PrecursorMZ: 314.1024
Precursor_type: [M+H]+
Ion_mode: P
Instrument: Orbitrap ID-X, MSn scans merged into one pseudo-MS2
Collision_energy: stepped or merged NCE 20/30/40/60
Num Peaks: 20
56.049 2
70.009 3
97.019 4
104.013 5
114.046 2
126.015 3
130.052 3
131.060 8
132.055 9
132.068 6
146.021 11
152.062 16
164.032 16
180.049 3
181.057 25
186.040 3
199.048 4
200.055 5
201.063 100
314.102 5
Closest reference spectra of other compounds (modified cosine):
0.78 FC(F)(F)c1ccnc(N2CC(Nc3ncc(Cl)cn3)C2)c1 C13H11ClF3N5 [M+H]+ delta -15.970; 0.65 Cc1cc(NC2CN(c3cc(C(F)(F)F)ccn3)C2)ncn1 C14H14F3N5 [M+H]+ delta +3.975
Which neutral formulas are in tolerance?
C13H11F4N5 (+0.2 ppm), C9H17ClFN5O4 (-0.6 ppm), C10H12F5N5O (-3.4 ppm); 23 CHNOPSFCl formulas within 5 ppm
Anyone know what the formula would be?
C13H11F4N5
Write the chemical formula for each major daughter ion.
201.063 C9H8F3N2+, 181.057 C9H7F2N2+, 152.062 C7H7FN3+
Detected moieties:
pyridine, pyrimidine, trifluoromethyl, aryl fluoride
Structure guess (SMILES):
Fc1cncnc1NC1CN(c2cc(C(F)(F)F)ccn2)C1
